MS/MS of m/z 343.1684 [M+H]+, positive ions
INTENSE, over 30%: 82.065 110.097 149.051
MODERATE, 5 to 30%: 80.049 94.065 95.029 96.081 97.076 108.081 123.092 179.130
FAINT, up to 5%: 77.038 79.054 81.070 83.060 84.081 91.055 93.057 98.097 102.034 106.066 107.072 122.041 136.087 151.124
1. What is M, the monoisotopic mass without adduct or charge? 342.1604
2. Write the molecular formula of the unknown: C17H19FN6O
3. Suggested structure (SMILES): N1(Cc2nc(-c3ccccc3F)no2)CCCC(Cn2ccnn2)C1
4. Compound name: 1-{[3-(2-fluorophenyl)-1,2,4-oxadiazol-5-yl]methyl}-3-[(1H-1,2,3-triazol-1-yl)methyl]piperidine
5. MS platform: Bruker timsTOF Pro 2
6. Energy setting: 60 eV
7. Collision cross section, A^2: 179.0
